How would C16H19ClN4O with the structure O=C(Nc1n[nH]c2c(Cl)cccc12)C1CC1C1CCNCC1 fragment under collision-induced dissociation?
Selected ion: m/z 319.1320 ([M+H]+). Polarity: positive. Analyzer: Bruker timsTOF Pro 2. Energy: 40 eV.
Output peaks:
strong (>30%): 152.1075 168.0330
medium (5-30%): 95.0858 123.0809 110.0968 108.0814 84.0449 124.1125 133.0641 180.0331 272.0949 124.0785 96.0811 81.0702 194.0124
Collision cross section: 179.3
